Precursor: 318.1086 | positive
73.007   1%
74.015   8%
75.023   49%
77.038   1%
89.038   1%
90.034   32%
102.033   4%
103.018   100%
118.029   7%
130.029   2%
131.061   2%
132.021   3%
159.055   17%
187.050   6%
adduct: [M+H]+
candidate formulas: C15H15N3O5 (+0.5 ppm), C14H18F2NO3P (+6.6 ppm), C15H16ClN5O (-9.5 ppm); 51 CHNOPSFCl formulas within 10 ppm
formula: C15H15N3O5
fragments: 187.050 C10H7N2O2+; 159.055 C9H7N2O+; 118.029 C7H4NO+; 103.018 C7H3O+; 102.033 C7H4N+; 90.034 C6H4N+; 75.023 C6H3+; 74.015 C6H2+
name: 4-[4-(3-methyl-1,2,4-oxadiazol-5-yl)benzoyl]morpholine-2-carboxylic acid
smiles: Cc1noc(-c2ccc(C(=O)N3CCOC(C(=O)O)C3)cc2)n1
instrument: Bruker timsTOF Pro 2
collision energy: 60 eV
ccs: 174.9
